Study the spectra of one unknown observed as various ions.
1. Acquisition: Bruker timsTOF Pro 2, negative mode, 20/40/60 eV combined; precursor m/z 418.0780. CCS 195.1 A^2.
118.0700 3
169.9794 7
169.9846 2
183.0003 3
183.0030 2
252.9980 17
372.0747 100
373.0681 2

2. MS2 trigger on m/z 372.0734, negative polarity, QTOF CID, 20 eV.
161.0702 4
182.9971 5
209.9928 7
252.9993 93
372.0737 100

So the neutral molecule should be 373.0798 from 418.0780 as [M+HCOO]-; 373.0807 from 372.0734 as [M-H]-.
Formula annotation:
C16H15ClF3N3O2
Identify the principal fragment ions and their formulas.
from the [M-H]- precursor, 252.9993 C8H5ClF3N2O2-; 182.9971 C7H4ClN2O2-; 161.0702 C9H9N2O-
Which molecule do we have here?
3-chloro-5-[2-(1H-pyrrol-2-yl)pyrrolidine-1-carbonyl]-2-(2,2,2-trifluoroethoxy)pyridine
Give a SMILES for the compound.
O=C(c1cnc(OCC(F)(F)F)c(Cl)c1)N1CCCC1c1ccc[nH]1
